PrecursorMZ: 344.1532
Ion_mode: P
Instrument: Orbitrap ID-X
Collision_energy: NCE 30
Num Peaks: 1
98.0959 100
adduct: [M+H]+
candidate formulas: C15H23FN3O3P (-0.5 ppm), C17H21N5OS (-2.2 ppm), C18H22N3O2P (+2.8 ppm); 24 CHNOPSFCl formulas within 5 ppm
formula: C17H21N5OS
fragments: 98.0959 C6H12N+
smiles: CCOc1ccc(-c2nn3c(CN4CCCCC4)nnc3s2)cc1
